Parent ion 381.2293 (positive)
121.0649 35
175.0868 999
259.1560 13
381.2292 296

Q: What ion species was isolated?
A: [M+H]+
Q: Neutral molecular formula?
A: C22H28N4O2
Q: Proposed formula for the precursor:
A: C22H29N4O2+
Q: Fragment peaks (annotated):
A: 175.0868 C10H11N2O+, 121.0649 C8H9O+
Q: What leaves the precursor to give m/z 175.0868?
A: C12H18N2O
Q: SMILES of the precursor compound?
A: COc1ccccc1CN1CCN(C(=O)c2ccc(N3CCCC3)nc2)CC1
Q: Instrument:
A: Bruker timsTOF Pro 2
Q: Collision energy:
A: 20 eV
Q: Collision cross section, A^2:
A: 202.8
